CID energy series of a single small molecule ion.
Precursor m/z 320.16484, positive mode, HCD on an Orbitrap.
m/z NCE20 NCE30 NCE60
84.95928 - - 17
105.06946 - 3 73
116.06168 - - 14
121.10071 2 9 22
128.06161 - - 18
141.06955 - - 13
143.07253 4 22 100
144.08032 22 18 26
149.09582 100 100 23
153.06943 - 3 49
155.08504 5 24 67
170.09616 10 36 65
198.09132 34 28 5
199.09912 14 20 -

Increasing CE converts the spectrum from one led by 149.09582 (C10H13O+) to one led by 143.07253 (C10H9N+).
Which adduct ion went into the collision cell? [M+H]+
Interpreted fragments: 199.09912 C13H13NO+; 198.09132 C13H12NO+; 170.09616 C12H12N+; 149.09582 C10H13O+; 144.08032 C10H10N+; 143.07253 C10H9N+; 141.06955 C11H9+; 128.06161 C10H8+
What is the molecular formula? C21H21NO2
Q: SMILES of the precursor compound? Cc1ccc(OC(C)C(=O)Nc2ccc3ccccc3c2)c(C)c1
